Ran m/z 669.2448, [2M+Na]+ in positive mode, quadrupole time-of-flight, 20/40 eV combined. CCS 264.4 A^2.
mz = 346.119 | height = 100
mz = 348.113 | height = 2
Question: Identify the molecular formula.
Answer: C17H22ClNO3
